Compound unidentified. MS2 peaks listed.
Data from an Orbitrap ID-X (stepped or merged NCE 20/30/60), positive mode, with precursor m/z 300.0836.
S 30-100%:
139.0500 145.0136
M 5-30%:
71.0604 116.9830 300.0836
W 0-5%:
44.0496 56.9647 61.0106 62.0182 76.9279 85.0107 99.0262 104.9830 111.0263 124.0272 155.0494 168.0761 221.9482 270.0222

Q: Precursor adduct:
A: [M+H-H2O]+
Q: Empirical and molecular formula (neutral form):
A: C12H19N3O3S2
Q: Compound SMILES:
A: COc1nn(C)cc1C(=O)NCC1(O)CSCCSC1
